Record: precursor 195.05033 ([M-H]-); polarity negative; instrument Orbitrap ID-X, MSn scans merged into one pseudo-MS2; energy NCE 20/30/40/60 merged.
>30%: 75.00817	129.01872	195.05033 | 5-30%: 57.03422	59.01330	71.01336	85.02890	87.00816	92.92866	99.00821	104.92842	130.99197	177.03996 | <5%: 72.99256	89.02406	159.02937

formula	C6H12O7
name	gluconic acid
smiles	O=C(O)C(O)C(O)C(O)C(O)CO
